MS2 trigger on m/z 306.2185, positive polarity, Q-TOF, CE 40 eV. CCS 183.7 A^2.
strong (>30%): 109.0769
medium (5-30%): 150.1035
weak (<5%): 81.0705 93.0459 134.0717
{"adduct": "[M+H]+", "candidate_formulas": "C15H32NO3P (-2.5 ppm), C17H27N3O2 (+2.9 ppm), C12H28ClN7 (+5.7 ppm), C14H31N3O2S (-8.1 ppm); 9 CHNOPSFCl formulas within 10 ppm", "formula": "C17H27N3O2", "smiles": "CCOC1CC(N(C)C(=O)c2ccnc(C)n2)C1(CC)CC", "name": "N-(3-ethoxy-2,2-diethylcyclobutyl)-N,2-dimethylpyrimidine-4-carboxamide"}
